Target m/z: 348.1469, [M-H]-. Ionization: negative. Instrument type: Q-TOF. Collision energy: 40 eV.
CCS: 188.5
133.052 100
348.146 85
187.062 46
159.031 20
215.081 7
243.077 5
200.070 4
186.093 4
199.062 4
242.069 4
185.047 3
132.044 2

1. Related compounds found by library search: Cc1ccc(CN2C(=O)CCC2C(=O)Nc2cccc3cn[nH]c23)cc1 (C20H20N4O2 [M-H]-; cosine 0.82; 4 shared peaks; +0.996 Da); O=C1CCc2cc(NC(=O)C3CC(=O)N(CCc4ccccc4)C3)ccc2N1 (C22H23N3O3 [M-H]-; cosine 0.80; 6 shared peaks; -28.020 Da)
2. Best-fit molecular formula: C19H19N5O2
3. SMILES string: Cc1ccc(CN2C(=O)CCC2C(=O)Nc2ccc3ncnn3c2)cc1
4. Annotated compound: 1-[(4-methylphenyl)methyl]-5-oxo-N-{[1,2,4]triazolo[1,5-a]pyridin-6-yl}pyrrolidine-2-carboxamide
